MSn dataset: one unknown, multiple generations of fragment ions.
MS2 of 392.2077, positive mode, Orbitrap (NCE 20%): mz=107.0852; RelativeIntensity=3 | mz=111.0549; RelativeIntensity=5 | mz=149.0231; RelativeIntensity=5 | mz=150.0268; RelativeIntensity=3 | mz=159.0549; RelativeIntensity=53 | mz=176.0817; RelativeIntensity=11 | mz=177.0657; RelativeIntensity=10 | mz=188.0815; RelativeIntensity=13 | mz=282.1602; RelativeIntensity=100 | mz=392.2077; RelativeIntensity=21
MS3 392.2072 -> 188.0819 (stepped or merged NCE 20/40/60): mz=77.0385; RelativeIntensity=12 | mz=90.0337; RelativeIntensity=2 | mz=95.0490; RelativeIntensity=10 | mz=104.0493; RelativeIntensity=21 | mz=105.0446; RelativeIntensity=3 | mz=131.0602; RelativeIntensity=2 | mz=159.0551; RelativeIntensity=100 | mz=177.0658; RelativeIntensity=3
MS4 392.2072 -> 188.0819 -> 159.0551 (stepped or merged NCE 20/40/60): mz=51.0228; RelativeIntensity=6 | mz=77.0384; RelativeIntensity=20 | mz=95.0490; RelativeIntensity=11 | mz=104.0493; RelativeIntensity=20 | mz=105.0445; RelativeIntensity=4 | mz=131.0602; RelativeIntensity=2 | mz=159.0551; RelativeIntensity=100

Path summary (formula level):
C22H26N5O2+ -(C12H16N2O)-> C10H10N3O+ -(CH3N)-> C9H7N2O+
adduct: [M+H]+
formula: C22H25N5O2
smiles: Cc1cnc(OCC23CCCC2CN(C(=O)c2nn(C)c4ccccc24)C3)nc1
